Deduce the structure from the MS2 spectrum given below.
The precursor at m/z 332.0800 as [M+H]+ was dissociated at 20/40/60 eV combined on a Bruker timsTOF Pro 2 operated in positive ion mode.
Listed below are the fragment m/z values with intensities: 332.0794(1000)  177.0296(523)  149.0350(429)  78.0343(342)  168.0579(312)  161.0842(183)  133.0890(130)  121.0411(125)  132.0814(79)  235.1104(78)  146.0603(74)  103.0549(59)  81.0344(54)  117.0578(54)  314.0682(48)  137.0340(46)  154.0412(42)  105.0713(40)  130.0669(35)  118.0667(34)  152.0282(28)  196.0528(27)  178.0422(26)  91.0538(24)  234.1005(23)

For [M+H]+ the neutral molecule weighs 332.0800 - 1.0073 = 331.0727.
Formula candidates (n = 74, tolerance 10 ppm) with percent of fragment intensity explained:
C16H14ClN3O3 +1.1 ppm, 100%
C15H14N3O4P +1.6 ppm, 100%
C11H15Cl2N7O +3.7 ppm, 99%
Fragment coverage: C16H14ClN3O3 equals C15H14N3O4P. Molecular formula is C16H14ClN3O3 (+1.1 ppm, RDBE 11).
Fragments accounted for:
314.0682 C16H13ClN3O2+, loss of water (H2O)
177.0296 C8H5N2O3+, loss of C8H10ClN
168.0579 C9H11ClN+, loss of C7H4N2O3
149.0350 C7H5N2O2+, loss of C9H10ClNO
146.0603 C9H8NO+, loss of C7H7ClN2O2
133.0890 C9H11N+, loss of C7H4ClN2O3
132.0814 C9H10N+, loss of C7H5ClN2O3
117.0578 C8H7N+, loss of C8H8ClN2O3
103.0549 C8H7+, loss of C8H8ClN3O3
These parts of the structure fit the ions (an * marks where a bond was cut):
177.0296 *C(=O)Cn1c(=O)oc2cccnc21
149.0350 *Cn1c(=O)oc2cccnc21
146.0603 *C(=O)Nc1c(*)cc(C)cc1C
117.0578 *Nc1c(*)cc(C)cc1C
Conclusion: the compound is c12cccnc1n(CC(=O)Nc1c(C)cc(C)cc1Cl)c(=O)o2, formula C16H14ClN3O3.
